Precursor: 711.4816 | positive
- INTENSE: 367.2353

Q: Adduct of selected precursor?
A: [2M+Na]+
Q: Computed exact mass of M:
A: 344.2464
Q: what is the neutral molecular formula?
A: C21H32N2O2
Q: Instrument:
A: Bruker timsTOF Pro 2
Q: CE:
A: stepped 20/40/60 eV
Q: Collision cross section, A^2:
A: 281.3
